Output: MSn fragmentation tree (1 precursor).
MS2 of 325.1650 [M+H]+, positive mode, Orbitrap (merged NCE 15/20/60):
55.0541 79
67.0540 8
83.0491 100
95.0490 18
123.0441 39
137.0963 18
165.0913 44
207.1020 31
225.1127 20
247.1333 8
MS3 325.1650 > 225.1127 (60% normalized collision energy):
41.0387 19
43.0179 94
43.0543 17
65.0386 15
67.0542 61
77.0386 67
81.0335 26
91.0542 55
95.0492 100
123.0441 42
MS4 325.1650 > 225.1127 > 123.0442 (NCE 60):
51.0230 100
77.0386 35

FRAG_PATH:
C17H25O6+ -(C5H8O2)-> C12H17O4+ -(C5H10O2)-> C7H7O2+
- Assigned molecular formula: C17H24O6
- State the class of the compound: Monoterpenoids
- Biosynthetic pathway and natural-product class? Terpenoids > Sesquiterpenoids
- Canonical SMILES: CC=C(C)C(=O)OC1C=C(CO)C(=O)C(OC(C)=O)C1C(C)C
